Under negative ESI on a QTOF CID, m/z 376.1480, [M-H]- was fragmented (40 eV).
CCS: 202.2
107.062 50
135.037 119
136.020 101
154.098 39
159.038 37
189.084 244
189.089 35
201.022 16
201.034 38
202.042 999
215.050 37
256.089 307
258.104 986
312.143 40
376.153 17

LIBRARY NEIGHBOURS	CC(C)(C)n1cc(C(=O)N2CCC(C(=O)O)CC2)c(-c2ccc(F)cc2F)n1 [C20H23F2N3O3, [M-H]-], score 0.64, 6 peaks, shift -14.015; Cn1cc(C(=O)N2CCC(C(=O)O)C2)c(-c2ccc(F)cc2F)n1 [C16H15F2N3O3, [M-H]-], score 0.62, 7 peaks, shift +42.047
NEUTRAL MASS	377.1551
CANDIDATE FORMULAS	C19H21F2N3O3 (+0.5 ppm), C13H23N5O8 (+1.6 ppm), C11H28N3O9P (-2.8 ppm), C10H29ClN7O2PS (+6.1 ppm), C19H21F6N (-6.7 ppm); 92 CHNOPSFCl formulas within 10 ppm
FORMULA	C19H21F2N3O3
FRAGMENTS	256.089 C14H11FN3O-; 202.042 C10H5FN3O-
GROUPS	carboxylic acid; amide; benzene ring; pyrrolidine; pyrazole; aryl fluoride
SMILES	CC(C)(C)n1cc(C(=O)N2CCC(C(=O)O)C2)c(-c2ccc(F)cc2F)n1
NAME	1-[1-tert-butyl-3-(2,4-difluorophenyl)-1H-pyrazole-4-carbonyl]pyrrolidine-3-carboxylic acid
